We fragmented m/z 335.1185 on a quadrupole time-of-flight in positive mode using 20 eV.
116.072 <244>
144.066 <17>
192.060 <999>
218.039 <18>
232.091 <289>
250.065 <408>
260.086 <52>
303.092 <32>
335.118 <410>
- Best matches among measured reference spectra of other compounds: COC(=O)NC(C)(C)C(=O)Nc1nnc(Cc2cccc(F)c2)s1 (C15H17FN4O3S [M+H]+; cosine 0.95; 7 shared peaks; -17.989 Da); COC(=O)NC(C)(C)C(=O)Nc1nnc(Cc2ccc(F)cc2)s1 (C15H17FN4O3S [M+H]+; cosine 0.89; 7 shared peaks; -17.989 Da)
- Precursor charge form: [M+H]+
- What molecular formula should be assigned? C15H18N4O3S
- Assigned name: methyl N-{1-[(5-benzyl-1,3,4-thiadiazol-2-yl)carbamoyl]-1-methylethyl}carbamate
- SMILES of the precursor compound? COC(=O)NC(C)(C)C(=O)Nc1nnc(Cc2ccccc2)s1
